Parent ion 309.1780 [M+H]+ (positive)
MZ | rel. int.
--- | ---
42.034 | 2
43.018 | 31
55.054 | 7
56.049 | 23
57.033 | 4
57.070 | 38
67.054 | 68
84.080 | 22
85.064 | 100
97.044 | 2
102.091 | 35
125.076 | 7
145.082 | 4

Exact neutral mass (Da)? 308.1712. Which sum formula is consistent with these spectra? C14H23F3N2O2. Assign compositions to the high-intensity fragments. 85.064 C5H9O+, 67.054 C5H7+, 57.070 C4H9+. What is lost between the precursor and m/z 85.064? C9H15F3N2O. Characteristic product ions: 57.070 = butyl cation. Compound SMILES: O=C(NCC1CCCC(C(F)(F)F)C1)NCC1CCCO1. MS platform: Orbitrap ID-X. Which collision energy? NCE 60%.
